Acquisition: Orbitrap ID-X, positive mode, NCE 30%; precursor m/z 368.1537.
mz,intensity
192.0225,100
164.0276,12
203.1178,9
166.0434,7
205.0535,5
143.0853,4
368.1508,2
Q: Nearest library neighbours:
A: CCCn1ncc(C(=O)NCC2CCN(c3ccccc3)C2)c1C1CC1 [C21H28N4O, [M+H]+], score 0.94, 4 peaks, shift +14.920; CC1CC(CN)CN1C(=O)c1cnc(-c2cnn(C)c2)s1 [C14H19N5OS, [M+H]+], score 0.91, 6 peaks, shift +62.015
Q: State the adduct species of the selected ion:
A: [M+H]+
Q: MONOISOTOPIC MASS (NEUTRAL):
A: 367.1467
Q: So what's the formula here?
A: C19H21N5OS
Q: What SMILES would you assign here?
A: Cn1cc(-c2ncc(C(=O)N3CC(CN)C(c4ccccc4)C3)s2)cn1
